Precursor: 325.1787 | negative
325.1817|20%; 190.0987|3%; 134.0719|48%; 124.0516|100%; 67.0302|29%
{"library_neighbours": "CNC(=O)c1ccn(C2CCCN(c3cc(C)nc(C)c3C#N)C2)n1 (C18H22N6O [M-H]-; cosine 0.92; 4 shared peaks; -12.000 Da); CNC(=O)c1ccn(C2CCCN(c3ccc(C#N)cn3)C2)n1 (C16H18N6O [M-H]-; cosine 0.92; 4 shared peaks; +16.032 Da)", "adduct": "[M-H]-", "candidate_formulas": "C17H22N6O (+1.4 ppm), C16H26F4O2 (-2.8 ppm), C19H28F2S (-6.1 ppm), C12H28FN4O3P (-7.1 ppm), C16H29F3OS (-9.6 ppm); 33 CHNOPSFCl formulas within 10 ppm", "formula": "C17H22N6O", "precursor_ion": "C17H21N6O-", "groups": "amide, piperidine, pyrazole, pyrimidine", "smiles": "CNC(=O)c1ccn(C2CCCN(c3ccnc(C4CC4)n3)C2)n1", "instrument": "Bruker timsTOF Pro 2", "collision_energy": "20 eV", "ccs": "183.4"}
